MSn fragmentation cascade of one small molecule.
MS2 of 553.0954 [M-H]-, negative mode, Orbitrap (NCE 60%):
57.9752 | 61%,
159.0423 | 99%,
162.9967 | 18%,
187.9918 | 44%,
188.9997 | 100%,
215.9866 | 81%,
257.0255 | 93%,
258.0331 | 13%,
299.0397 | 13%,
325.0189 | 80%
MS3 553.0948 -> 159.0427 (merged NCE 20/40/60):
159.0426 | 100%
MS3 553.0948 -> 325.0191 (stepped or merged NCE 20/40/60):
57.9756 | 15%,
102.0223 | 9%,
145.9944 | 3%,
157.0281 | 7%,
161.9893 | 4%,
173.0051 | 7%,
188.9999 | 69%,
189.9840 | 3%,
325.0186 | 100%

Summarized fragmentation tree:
C27H17F4N4O3S- -(C19H11FN4O3S)-> C8H6F3-
1. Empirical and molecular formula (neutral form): C27H18F4N4O3S
2. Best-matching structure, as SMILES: N#Cc1c(Oc2ccc(F)c(NC(=O)Cc3cccc(C(F)(F)F)c3)c2)ccc2nc(NC(=O)C3CC3)sc12
